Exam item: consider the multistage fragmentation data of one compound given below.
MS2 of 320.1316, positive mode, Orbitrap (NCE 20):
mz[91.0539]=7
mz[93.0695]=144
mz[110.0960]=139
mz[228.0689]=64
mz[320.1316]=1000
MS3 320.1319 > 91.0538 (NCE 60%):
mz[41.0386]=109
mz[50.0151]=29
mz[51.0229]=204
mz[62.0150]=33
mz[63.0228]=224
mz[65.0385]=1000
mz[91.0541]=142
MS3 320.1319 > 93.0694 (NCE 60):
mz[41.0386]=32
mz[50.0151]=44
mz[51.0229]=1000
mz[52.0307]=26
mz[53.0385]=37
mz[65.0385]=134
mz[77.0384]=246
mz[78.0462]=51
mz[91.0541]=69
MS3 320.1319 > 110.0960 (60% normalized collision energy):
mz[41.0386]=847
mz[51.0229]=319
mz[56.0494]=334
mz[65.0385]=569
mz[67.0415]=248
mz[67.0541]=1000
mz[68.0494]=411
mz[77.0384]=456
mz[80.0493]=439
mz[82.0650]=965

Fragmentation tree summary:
C17H22NO3S+ -(C10H15NO3S)-> C7H7+
C17H22NO3S+ -(C10H13NO3S)-> C7H9+
C17H22NO3S+ -(C10H10O3S)-> C7H12N+
1. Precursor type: [M+H]+
2. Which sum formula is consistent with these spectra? C17H21NO3S
3. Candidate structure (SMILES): CS(=O)(=O)c1ccc(CCC(=O)N2C3C=CCC2CC3)cc1
